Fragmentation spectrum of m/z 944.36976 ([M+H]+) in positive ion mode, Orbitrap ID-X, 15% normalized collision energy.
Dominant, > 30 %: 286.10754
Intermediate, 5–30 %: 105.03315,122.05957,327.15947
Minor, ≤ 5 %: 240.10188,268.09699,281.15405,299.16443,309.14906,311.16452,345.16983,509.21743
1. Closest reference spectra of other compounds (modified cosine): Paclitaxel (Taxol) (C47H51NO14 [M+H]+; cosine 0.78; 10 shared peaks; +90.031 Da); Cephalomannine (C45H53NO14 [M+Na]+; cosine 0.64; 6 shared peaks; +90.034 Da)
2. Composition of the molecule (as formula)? C50H57NO17
3. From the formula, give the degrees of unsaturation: 23
4. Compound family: Lipids and lipid-like molecules > Prenol lipids
5. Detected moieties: ester, amide, ketone, alcohol, glycoside, benzene ring
6. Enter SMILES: CC(=O)OC12COC1CC(OC1OCC(O)C(O)C1O)C1(C)C(=O)C(O)C3=C(C)C(OC(=O)C(O)C(NC(=O)c4ccccc4)c4ccccc4)CC(O)(C(OC(=O)c4ccccc4)C21)C3(C)C
7. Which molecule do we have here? 10-Deacetyl-7-xylosyl Paclitaxel
